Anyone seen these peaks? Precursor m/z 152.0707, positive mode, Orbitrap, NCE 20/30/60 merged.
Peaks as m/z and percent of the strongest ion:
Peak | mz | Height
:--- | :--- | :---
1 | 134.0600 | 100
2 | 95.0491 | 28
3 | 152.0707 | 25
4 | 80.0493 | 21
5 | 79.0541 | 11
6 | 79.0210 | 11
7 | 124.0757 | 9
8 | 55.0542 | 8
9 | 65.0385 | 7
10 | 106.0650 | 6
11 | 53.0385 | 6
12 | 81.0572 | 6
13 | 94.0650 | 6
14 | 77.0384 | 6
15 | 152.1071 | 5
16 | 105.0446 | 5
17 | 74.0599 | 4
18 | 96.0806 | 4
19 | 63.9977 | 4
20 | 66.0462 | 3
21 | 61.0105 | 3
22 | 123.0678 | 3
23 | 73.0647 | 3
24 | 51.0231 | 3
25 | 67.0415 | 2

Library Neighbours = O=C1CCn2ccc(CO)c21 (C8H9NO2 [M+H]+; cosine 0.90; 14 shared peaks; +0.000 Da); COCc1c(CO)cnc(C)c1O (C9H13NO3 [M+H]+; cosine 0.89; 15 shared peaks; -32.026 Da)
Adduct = [M+H-H2O]+
Candidate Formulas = C8H11NO3 (+0.6 ppm), C6H13F2NS (+1.8 ppm)
Formula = C8H11NO3
Smiles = Cc1ncc(CO)c(CO)c1O
Name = pyridoxine
